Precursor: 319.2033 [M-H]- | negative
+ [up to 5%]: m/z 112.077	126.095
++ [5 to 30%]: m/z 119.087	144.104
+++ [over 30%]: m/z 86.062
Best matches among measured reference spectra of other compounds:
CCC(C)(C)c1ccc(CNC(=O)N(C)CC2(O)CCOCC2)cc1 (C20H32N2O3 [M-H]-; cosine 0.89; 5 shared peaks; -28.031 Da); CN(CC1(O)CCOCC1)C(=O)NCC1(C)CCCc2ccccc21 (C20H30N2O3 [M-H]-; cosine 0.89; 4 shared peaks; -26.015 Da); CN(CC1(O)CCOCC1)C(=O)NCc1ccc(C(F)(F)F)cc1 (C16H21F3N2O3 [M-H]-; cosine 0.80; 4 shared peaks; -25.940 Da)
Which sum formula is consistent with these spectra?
C18H28N2O3
Structure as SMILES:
C1COCCC1(O)CN(C)C(=O)NCCc1c(C)cccc1C
MS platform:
Bruker timsTOF Pro 2
Energy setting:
40 eV
CCS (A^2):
184.3
